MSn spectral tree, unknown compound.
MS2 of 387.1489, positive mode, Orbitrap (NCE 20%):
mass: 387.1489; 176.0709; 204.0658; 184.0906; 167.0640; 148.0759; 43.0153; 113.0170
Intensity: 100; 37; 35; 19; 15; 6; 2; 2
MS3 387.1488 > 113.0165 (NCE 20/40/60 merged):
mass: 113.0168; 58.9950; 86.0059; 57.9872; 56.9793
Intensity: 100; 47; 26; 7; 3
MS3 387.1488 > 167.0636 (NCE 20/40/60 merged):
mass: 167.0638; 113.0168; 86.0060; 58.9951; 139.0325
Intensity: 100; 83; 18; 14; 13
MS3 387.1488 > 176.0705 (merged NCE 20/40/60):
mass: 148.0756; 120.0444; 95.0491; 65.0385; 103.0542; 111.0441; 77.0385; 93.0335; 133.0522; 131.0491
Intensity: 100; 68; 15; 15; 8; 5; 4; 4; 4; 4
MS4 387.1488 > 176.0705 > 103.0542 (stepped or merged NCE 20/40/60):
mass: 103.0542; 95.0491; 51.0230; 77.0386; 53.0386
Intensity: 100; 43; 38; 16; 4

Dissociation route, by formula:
C19H23N4O3S+ -(C15H18N2O3)-> C4H5N2S+
C19H23N4O3S+ -(C11H12N2O3)-> C8H11N2S+
C19H23N4O3S+ -(C9H13N3OS)-> C10H10NO2+ -(C2H3NO2)-> C8H7+
Determine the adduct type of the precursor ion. [M+H]+
State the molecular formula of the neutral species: C19H22N4O3S
What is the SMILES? N1(CC(=O)NC2CCN(c3nccs3)CC2)C(=O)C(C)Oc2ccccc21
